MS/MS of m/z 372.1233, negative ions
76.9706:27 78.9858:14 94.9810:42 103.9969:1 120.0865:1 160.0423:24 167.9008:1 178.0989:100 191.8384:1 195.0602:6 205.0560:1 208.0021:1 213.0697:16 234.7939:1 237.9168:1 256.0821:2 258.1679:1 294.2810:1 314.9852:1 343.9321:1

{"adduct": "[M+HCOO]-", "formula": "C14H21N3O4S", "fragments": "213.0697 C9H13N2O2S-; 195.0602 C9H11N2OS-; 178.0989 C9H12N3O-; 78.9858 CH3O2S-; 76.9706 CHO2S-", "smiles": "CN(c1cccc(CNC(=O)NC2CC(O)C2)c1)S(C)(=O)=O", "instrument": "Bruker timsTOF Pro 2", "collision_energy": "40 eV", "ccs": "183.2"}
